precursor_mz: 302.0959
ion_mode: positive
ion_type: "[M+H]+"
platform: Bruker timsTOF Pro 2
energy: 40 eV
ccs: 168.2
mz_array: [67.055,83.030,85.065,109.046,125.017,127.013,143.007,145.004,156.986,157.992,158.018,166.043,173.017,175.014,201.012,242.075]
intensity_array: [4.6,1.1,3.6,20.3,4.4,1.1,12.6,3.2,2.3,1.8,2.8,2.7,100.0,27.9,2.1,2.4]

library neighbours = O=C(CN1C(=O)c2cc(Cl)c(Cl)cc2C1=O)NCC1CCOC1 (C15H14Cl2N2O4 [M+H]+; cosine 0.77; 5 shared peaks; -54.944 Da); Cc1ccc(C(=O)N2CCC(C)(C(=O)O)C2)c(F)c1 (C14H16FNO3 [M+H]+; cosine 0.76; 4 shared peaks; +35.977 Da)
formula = C14H17ClFNO3
fragments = 173.017 C8H7ClFO+; 143.007 C7H5ClF+; 109.046 C7H6F+; 85.065 C5H9O+; 67.055 C5H7+
smiles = c1cc(C(NC2CCCOC2)C(=O)OC)cc(F)c1Cl
